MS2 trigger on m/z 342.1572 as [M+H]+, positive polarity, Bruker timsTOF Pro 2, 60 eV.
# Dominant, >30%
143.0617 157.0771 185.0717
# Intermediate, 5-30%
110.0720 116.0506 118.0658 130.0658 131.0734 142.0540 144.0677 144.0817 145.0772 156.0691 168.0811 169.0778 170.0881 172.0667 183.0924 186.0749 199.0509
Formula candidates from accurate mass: C13H27NO7S (-2.6 ppm), C17H19N5O3 (+3.3 ppm), C11H21F2N5O5 (-3.4 ppm), C14H23N5O3S (-6.6 ppm), C14H21ClFN7 (-9.3 ppm); 43 CHNOPSFCl formulas within 10 ppm. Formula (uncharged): C17H19N5O3. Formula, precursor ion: C17H20N5O3+. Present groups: ester, amide, methoxy, benzene ring, indole. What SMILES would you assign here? COC(=O)c1c(NC(=O)CCCn2cncn2)c2ccccc2n1C.
